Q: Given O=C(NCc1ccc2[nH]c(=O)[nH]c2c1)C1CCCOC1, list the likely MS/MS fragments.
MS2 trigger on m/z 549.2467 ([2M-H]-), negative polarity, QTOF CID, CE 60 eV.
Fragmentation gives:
Minor [≤ 5 %] at m/z 117.0462.
Moderate [5–30 %] at m/z 274.1208; 98.0608.
Major [> 30 %] at m/z 145.0409; 128.0718.
Ion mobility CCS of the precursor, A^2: 237.8
